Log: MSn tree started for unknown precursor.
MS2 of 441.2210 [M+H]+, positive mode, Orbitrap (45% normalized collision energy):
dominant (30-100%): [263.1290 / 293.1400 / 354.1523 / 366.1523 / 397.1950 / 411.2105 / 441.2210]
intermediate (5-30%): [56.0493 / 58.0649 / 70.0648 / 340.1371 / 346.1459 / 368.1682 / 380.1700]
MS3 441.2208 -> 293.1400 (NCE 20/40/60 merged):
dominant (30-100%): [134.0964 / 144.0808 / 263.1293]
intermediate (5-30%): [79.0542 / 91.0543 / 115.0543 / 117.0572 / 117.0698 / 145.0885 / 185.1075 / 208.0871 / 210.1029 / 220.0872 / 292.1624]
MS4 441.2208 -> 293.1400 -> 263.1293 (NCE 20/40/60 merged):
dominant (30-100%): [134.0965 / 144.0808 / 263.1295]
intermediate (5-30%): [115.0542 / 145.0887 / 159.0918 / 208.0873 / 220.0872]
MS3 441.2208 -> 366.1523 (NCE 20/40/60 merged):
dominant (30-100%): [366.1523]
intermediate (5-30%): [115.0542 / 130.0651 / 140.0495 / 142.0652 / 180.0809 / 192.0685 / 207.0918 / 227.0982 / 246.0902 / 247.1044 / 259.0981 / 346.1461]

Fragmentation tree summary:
C23H27F2N6O+ -(C3H9NO)-> C20H18F2N5+
Formula: C23H26F2N6O
Class: Amines
Smiles: N(c1cc(C#N)ccn1)c1cc(C2CCN(C3COC3)CC2)cc(N2CCC(F)(F)C2)n1
